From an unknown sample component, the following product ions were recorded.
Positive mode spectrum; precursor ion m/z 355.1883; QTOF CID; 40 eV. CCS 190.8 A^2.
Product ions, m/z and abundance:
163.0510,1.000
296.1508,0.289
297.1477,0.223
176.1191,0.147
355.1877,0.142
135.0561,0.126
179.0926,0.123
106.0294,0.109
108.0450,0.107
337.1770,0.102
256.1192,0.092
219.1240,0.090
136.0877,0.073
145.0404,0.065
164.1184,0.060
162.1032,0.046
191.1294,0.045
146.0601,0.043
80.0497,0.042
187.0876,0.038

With [M+H]+ as the ion type, we get M = 355.1883 - 1.0073 = 354.1810.
Even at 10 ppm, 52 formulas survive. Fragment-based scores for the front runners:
C15H23FN6O3 -1.5 ppm, 97%
C18H22N6O2 +1.7 ppm, 100%
C16H27N4O3P -3.0 ppm, 100%
C17H27ClN4O2 -3.5 ppm, 98%
C15H26N6O2S -7.8 ppm, 97%
Parsimony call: C18H22N6O2 (+1.7 ppm, RDBE 11) beats C16H27N4O3P, which covers the fragments equally but needs more heteroatom kinds.
Working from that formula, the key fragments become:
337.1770 C18H21N6O+, loss of water (H2O)
297.1477 C15H17N6O+, loss of C3H6O
296.1508 C16H18N5O+, loss of C2H5NO
179.0926 C8H11N4O+, loss of C10H12N2O
176.1191 C10H14N3+, loss of C8H9N3O2
163.0510 C8H7N2O2+, loss of C10H16N4
135.0561 C7H7N2O+, loss of C11H16N4O
108.0450 C6H6NO+, loss of C12H17N5O
106.0294 C6H4NO+, loss of C12H19N5O
Structural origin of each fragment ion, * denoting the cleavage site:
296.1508 *c1ccc(C(=O)N2CCCC(c3nncn3C3CC3)C2)cn1
179.0926 *C(=O)N1CCCC(c2nncn2*)C1
176.1191 *CCCC(C*)c1nncn1C1CC1
163.0510 *C(=O)c1ccc(C(=O)NC)nc1
Verdict: 5-[3-(4-cyclopropyl-4H-1,2,4-triazol-3-yl)piperidine-1-carbonyl]-N-methylpyridine-2-carboxamide, formula C18H22N6O2, SMILES N1(C(=O)c2ccc(C(=O)NC)nc2)CCCC(c2nncn2C2CC2)C1.
